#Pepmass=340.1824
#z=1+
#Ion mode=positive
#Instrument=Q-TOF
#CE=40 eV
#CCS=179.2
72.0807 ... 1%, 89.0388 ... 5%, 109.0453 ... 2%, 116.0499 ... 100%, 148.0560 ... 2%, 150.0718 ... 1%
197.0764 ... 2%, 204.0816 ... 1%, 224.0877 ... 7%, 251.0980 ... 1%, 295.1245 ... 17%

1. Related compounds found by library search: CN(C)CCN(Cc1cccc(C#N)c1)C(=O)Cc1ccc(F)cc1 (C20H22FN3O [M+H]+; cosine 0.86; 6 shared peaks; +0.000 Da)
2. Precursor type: [M+H]+
3. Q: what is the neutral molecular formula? C20H22FN3O
4. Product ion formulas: 295.1245 C18H16FN2O+; 224.0877 C15H11FN+; 116.0499 C8H6N+
5. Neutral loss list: C2H7N (dimethylamine or ethylamine) to 295.1245
6. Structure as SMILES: CN(C)CCN(Cc1cccc(C#N)c1)C(=O)Cc1cccc(F)c1
